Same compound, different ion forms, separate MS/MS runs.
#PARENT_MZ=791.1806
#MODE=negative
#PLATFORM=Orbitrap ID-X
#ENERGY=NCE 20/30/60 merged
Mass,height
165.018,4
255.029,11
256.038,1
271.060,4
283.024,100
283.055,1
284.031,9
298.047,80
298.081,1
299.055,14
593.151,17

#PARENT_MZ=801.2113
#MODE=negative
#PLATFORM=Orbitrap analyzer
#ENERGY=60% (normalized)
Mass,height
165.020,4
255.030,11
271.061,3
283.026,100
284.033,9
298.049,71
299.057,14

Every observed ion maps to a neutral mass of 756.2112 from 791.1806 as [M+Cl]-; 756.2131 from 801.2113 as [M+HCOO]-.
formula: C33H40O20
fragments: from the [M+HCOO]- precursor, 299.057 C16H11O6-, 298.049 C16H10O6-
class: Phenylpropanoids and polyketides > Flavonoids
smiles: COc1cc(O)c2c(=O)c(OC3OC(CO)C(O)C(O)C3OC3OCC(O)(CO)C3O)c(-c3ccc(OC4OC(CO)C(O)C(O)C4O)cc3)oc2c1
name: Complanatoside b
